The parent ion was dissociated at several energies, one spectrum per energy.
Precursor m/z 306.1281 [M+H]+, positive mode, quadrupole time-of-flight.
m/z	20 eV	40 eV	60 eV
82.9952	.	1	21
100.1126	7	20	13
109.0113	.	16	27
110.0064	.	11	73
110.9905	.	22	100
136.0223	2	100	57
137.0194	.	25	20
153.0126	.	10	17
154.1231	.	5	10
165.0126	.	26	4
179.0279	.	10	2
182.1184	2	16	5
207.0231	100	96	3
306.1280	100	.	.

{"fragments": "207.0231 C9H7N2O2S+; 179.0279 C8H7N2OS+; 165.0126 C7H5N2OS+; 154.1231 C9H16NO+; 153.0126 C6H5N2OS+; 137.0194 C6H5N2S+; 100.1126 C6H14N+; 82.9952 C4H3S+", "formula": "C15H19N3O2S", "smiles": "O=C(CCc1nnc(-c2ccsc2)o1)N1CCCCCC1", "name": "1-(azepan-1-yl)-3-[5-(thiophen-3-yl)-1,3,4-oxadiazol-2-yl]propan-1-one"}
